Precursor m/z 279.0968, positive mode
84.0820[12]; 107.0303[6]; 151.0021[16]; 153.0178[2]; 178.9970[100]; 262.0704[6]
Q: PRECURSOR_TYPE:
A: [M+H]+
Q: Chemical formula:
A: C14H15FN2OS
Q: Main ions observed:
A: 262.0704 C14H13FNOS+, 178.9970 C9H4FOS+, 151.0021 C8H4FS+, 84.0820 C5H10N+
Q: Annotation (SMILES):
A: NCC1CCCN1C(=O)c1cc2cc(F)ccc2s1
Q: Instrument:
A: Bruker timsTOF Pro 2
Q: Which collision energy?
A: 40 eV
Q: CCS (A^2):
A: 166.8
